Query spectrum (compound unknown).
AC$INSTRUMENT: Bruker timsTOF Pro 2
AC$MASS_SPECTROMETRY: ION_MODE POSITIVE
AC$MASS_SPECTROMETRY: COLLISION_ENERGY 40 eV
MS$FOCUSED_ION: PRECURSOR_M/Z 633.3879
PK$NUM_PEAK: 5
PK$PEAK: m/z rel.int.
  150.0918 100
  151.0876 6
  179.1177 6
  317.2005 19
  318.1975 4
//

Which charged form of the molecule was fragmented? [2M+H]+. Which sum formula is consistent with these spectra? C17H24N4O2. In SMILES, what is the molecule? CCn1c(C)cc(C(=O)NCC2CCOC2c2cn[nH]c2)c1C.
